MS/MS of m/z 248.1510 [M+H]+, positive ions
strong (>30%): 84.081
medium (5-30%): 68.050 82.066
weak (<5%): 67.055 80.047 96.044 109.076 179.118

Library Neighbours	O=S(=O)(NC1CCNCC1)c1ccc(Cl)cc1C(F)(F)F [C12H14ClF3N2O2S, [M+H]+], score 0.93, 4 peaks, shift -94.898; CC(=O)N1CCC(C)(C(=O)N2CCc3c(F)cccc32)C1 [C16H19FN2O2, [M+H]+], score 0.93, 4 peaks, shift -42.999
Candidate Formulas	C12H17N5O (+1.7 ppm), C12H25NS2 (+3.6 ppm), C10H22N3O2P (-5.0 ppm), C11H21NO5 (+7.1 ppm); 7 CHNOPSFCl formulas within 10 ppm
Formula	C12H17N5O
Smiles	N#CCCCC(=O)N1CCCC1Cn1ccnn1
Instrument	Bruker timsTOF Pro 2
Collision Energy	60 eV
Ccs	148.8
